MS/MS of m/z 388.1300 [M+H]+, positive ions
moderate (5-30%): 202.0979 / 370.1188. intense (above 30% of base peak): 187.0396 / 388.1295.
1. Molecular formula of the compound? C22H17N3O4
2. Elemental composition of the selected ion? C22H18N3O4+
3. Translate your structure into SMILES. Cc1cc(=O)[nH]c(-c2cccc(NC(=O)c3c(C)c4ccccc4oc3=O)c2)n1
4. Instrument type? Bruker timsTOF Pro 2
5. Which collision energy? 20 eV
6. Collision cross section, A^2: 196.3
